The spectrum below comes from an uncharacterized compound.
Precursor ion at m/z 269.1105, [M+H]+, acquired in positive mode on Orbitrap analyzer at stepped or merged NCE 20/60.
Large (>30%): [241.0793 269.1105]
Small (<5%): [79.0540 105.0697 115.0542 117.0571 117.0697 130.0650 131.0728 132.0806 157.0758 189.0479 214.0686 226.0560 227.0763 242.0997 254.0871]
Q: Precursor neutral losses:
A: C2H4 (ethylene) to 241.0793
Q: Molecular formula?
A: C16H16N2S
Q: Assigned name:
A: Pifithrin-Beta
Q: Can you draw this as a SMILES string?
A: c1cc(-c2cn3c4c(sc3n2)CCCC4)ccc1C
